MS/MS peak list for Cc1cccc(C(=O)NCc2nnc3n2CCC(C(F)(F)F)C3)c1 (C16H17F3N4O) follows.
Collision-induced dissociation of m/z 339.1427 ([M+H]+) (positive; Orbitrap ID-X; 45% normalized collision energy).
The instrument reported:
mz,intensity,formula
91.0539,8,C7H7+
109.0644,10,
119.0488,100,C8H7O+
192.0740,5,C7H9F3N3+
204.0741,11,C8H9F3N3+
339.1423,2,C16H18F3N4O+
